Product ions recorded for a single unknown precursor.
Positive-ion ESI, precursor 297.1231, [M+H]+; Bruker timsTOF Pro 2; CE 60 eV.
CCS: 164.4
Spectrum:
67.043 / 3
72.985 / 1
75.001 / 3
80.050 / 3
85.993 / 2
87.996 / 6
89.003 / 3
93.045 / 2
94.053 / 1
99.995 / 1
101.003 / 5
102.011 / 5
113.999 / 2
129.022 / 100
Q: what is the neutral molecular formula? C12H17ClN6O. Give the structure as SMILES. COC1CN(Cc2c(Cl)cnn2C)CC1c1c[nH]nn1.
